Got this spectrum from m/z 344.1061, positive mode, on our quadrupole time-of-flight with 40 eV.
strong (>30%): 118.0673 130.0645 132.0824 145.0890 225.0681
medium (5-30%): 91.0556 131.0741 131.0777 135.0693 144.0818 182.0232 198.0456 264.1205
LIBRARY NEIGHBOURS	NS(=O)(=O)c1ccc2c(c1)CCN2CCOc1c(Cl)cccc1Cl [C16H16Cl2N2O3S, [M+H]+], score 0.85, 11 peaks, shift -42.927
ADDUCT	[M+H]+
FORMULA	C17H17N3O3S
SMILES	N#Cc1cccc(OCCN2CCc3cc(S(N)(=O)=O)ccc32)c1
NAME	1-[2-(3-cyanophenoxy)ethyl]-2,3-dihydro-1H-indole-5-sulfonamide
